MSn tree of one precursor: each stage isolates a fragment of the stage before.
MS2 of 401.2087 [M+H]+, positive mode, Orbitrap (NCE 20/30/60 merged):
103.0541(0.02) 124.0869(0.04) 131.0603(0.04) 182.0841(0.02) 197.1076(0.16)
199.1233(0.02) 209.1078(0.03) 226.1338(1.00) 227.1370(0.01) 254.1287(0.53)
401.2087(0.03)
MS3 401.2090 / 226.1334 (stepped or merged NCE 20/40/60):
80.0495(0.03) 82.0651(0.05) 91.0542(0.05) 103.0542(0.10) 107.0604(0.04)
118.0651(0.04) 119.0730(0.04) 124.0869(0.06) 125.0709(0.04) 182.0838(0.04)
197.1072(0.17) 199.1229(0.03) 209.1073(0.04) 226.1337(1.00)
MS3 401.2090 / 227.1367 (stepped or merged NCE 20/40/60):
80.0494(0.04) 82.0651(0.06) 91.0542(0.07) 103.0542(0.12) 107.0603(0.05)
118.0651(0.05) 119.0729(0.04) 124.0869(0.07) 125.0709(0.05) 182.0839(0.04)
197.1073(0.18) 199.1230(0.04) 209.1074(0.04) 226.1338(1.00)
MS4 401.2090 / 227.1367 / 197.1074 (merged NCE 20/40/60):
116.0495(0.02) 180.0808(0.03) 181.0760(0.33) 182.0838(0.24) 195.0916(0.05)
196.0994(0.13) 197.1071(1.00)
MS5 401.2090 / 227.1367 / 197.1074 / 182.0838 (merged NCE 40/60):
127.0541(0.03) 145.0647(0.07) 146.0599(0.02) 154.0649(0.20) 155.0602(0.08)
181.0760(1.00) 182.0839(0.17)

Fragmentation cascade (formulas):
C23H25N6O+, minus C9H9N3O gives C14H16N3+
Formula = C23H24N6O
Smiles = Cc1cc(C)nc(NC(Cc2ccccc2)C(=O)NCc2nc3ccccc3[nH]2)n1
